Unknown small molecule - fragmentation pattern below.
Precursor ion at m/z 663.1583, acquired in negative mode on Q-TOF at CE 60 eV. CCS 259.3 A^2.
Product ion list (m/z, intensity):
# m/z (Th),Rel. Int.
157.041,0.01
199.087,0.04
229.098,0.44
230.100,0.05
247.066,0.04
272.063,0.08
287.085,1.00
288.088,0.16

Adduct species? [2M-H]-. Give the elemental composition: C16H16N2O4S. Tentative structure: O=C(O)c1csc(-c2cccc(CNC(=O)C3CCOC3)c2)n1.
